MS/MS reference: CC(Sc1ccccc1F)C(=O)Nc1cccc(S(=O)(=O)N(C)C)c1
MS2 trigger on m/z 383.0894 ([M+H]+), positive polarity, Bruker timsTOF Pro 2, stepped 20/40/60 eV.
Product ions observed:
strong (>30%): 155.033
medium (5-30%): 127.002 153.018 157.030 201.070 213.095 383.089
weak (<5%): 83.029 92.049 118.065 119.073 121.045 122.053 187.080 198.073 212.087 226.067 241.090
